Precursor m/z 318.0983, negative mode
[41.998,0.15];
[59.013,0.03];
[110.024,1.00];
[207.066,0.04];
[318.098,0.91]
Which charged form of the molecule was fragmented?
[M-H]-
Formula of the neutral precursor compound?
C16H17NO6
Fragment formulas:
207.066 C11H11O4-, 110.024 C5H4NO2-, 41.998 CNO-
Equivalents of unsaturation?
9
Moieties:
carboxylic acid, amide, methoxy, benzene ring, furan
Connectivity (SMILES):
COc1ccc(C(CC(=O)O)NC(=O)c2ccco2)cc1OC
Instrument:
Orbitrap ID-X
Which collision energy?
20% (normalized)
